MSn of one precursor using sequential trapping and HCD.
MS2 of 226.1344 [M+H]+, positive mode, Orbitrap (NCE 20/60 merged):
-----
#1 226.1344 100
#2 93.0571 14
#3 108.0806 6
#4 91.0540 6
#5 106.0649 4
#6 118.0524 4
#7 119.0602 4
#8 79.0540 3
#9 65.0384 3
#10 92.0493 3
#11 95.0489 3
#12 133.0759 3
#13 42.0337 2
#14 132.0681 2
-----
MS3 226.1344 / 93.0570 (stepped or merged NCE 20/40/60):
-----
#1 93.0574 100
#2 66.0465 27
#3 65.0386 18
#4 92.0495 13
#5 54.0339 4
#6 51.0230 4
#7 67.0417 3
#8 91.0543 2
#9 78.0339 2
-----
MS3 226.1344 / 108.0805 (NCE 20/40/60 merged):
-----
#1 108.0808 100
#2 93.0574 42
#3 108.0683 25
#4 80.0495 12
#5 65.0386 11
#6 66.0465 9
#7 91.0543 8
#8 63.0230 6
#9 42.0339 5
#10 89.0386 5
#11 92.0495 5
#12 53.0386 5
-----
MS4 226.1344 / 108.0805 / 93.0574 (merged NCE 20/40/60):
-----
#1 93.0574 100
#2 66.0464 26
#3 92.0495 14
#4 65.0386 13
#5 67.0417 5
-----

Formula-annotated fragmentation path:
C14H16N3+, minus C8H9N2 gives C6H7N+
Anyone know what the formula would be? C14H15N3
SMILES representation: Cc1cc(C2CC2)nc(Nc2ccccc2)n1
Identified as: Cyprodinil
